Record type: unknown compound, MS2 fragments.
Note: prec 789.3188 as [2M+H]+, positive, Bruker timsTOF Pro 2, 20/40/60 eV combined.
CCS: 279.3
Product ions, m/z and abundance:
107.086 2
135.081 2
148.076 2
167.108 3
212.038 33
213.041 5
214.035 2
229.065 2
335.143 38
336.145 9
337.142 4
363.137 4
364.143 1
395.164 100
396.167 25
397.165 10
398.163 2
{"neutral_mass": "394.1562", "precursor_ion": "C38H53N4O10S2+", "fragments": "363.137 C18H23N2O4S+, 212.038 C9H10NO3S+", "formula": "C19H26N2O5S", "rdbe": "8", "smiles": "COC(=O)C1CC2CCCCC2N1C(=O)c1ccc(S(=O)(=O)N(C)C)cc1"}
